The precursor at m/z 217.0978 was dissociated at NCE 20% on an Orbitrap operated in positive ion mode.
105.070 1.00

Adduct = [M+H]+
Candidate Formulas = C7H15F3N2S (-1.3 ppm), C9H13FN2O3 (-2.3 ppm), C12H12N2O2 (+3.0 ppm), C10H17O3P (-4.7 ppm)
Formula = C12H12N2O2
Fragments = 105.070 C8H9+
Rdbe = 8
Groups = carboxylic acid; benzene ring; pyrazole
Smiles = c1(Cn2cc(C(=O)O)cn2)cccc(C)c1
Name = 1-(3-methylbenzyl)-1H-pyrazole-4-carboxylic acid
